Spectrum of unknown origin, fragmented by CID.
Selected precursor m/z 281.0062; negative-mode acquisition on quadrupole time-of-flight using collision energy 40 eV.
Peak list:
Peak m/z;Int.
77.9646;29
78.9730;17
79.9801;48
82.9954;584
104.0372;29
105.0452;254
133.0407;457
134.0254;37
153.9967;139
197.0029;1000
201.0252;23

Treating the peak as [M-H]- leaves a neutral of 281.0062 + 1.0073 = 282.0135 Da.
The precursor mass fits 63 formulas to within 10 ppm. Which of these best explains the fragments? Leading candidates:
C11H10N2O3S2 +0.7 ppm, 100%
C7H6F3N4O3P +1.8 ppm, 99%
C8H11FN2O4S2 -3.4 ppm, 100%
C6H5F3N6O2S -4.3 ppm, 100%
C8H8F2N2O5S +4.5 ppm, 100%
Coverage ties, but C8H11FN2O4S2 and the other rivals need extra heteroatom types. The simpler C11H10N2O3S2 is right (+0.7 ppm; RDBE 8).
Annotated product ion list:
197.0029 C7H5N2O3S-, loss of C4H4S
153.9967 C6H4NO2S-, loss of C5H5NOS
82.9954 C4H3S-, loss of C7H6N2O3S
79.9801 H2NO2S-, loss of C11H7NOS
Fragmentation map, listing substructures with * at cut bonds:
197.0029 *C(=O)Nc1ccc(S(N)(=O)=O)cc1
153.9967 *c1ccc(S(N)(=O)=O)cc1
82.9954 *c1cccs1
79.9801 *S(N)(=O)=O
Best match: NS(=O)(=O)c1ccc(NC(=O)c2cccs2)cc1 [C11H10N2O3S2]
